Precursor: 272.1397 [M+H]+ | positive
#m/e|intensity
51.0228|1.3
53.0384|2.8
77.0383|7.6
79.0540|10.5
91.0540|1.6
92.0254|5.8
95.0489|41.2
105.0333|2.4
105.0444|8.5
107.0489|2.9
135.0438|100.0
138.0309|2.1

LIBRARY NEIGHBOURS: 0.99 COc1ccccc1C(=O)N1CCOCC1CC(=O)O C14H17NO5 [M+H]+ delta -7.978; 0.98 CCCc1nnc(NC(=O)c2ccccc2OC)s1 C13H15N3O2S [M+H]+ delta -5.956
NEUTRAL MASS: 271.1321
FORMULA: C15H17N3O2
FRAGMENTS: 135.0438 C8H7O2+, 105.0444 C6H5N2+, 95.0489 C6H7O+, 79.0540 C6H7+, 77.0383 C6H5+
DIAGNOSTIC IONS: 135.0438 = methylenedioxybenzyl or methoxybenzoyl, 105.0333 = benzoyl, 77.0383 = phenyl
SMILES: COc1ccccc1C(=O)Nc1n[nH]c(C2CC2)c1C
INSTRUMENT: Orbitrap ID-X
COLLISION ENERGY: NCE 60
